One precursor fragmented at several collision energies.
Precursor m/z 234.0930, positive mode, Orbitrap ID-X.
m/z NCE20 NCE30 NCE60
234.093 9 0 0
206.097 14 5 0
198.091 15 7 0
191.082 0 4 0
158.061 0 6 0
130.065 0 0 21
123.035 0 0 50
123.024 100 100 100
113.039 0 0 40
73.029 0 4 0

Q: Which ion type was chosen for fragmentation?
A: [M+H-H2O]+
Q: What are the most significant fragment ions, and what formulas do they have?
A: 206.097 C12H13FNO+, 198.091 C13H12NO+, 130.065 C9H8N+, 123.024 C7H4FO+
Q: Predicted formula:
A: C13H14FNO3
Q: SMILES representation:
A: O=C(O)C1CCCN(C(=O)c2ccc(F)cc2)C1
Q: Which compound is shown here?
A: 1-(4-fluorobenzoyl)piperidine-3-carboxylic Acid
